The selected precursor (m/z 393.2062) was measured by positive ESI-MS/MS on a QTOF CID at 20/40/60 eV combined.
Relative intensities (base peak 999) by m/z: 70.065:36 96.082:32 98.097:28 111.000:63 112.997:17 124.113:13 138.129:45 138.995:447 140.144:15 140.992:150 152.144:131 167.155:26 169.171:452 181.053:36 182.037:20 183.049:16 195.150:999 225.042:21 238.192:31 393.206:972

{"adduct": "[M+H]+", "precursor_ion": "C20H30ClN4O2+", "fragments": "195.150 C11H19N2O+, 181.053 C9H10ClN2+, 169.171 C10H21N2+, 152.144 C10H18N+, 138.995 C7H4ClO+, 138.129 C9H16N+, 111.000 C6H4Cl+, 70.065 C4H8N+", "formula": "C20H29ClN4O2", "groups": "amide, tertiary amine, urea, benzene ring, piperidine, pyrrolidine, aryl chloride", "smiles": "CN1CCC(C2CCN(C(=O)NCCNC(=O)c3ccc(Cl)cc3)C2)CC1"}
